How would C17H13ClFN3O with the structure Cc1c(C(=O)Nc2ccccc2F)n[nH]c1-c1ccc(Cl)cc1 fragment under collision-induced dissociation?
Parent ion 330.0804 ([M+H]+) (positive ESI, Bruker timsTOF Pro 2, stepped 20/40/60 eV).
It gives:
Ion at 101.039, int. 2 / Ion at 102.047, int. 2 / Ion at 137.016, int. 9
Ion at 138.013, int. 3 / Ion at 155.062, int. 5 / Ion at 156.068, int. 3
Ion at 164.027, int. 12 / Ion at 219.033, int. 100 [C11H8ClN2O+] / Ion at 237.044, int. 2
